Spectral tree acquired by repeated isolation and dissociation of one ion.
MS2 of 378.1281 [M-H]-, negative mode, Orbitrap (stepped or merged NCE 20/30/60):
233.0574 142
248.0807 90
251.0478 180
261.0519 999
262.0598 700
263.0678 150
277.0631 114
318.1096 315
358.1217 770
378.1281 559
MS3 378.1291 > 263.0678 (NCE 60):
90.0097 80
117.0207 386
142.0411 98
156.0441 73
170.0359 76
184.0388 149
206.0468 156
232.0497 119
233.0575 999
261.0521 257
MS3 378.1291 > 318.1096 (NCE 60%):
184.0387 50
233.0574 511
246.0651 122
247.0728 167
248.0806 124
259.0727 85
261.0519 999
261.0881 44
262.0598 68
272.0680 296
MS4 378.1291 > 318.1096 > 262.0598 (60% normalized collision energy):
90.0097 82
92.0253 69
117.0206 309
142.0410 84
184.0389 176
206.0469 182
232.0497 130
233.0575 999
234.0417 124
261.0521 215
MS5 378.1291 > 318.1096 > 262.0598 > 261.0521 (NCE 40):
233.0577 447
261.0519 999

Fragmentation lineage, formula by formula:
C16H15F3N7O- -(C3H8F3N)-> C13H7N6O-
C16H15F3N7O- -(F3H3)-> C16H12N7O- -(C3H6N)-> C13H6N6O- -(H)-> C13H5N6O-
Formula	C16H16F3N7O
Smiles	N#Cc1cnc(Nc2cc(NCC3CNCCO3)c(C(F)(F)F)cn2)cn1
